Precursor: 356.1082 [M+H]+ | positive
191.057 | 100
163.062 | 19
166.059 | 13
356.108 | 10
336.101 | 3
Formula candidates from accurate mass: C13H12F3N7O2 (+1.3 ppm), C9H17F4N3O7 (+1.9 ppm), C13H22ClNO8 (-7.0 ppm), C10H21N5O5S2 (+7.1 ppm), C15H15F2N3O5 (+8.3 ppm); 92 CHNOPSFCl formulas within 10 ppm. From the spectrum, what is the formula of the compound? C13H12F3N7O2. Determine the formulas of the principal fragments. 336.101 C13H12F2N7O2+, 191.057 C8H7N4O2+, 166.059 C5H7F3N3+. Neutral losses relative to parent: FH (hydrogen fluoride) to 336.101. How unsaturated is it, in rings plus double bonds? 10. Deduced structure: Cn1nc(C(F)(F)F)cc1NC(=O)Cn1cnc2c(cnn2C)c1=O. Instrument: Bruker timsTOF Pro 2. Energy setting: 20 eV. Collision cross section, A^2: 179.0.
